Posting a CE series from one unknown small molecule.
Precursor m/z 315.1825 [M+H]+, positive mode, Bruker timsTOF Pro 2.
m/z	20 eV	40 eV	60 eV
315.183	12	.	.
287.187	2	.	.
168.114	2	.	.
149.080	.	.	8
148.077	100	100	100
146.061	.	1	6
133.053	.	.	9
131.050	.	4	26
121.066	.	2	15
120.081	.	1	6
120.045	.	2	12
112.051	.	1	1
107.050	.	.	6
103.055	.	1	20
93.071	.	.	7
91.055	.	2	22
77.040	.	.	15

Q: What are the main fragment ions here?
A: 148.077 C9H10NO+; 131.050 C9H7O+; 121.066 C8H9O+; 120.045 C7H6NO+; 103.055 C8H7+; 91.055 C7H7+; 77.040 C6H5+
Q: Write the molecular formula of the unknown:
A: C17H22N4O2
Q: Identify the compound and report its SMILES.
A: n1cc(NC(=O)C2NCCOc3ccccc32)cn1CC(C)C
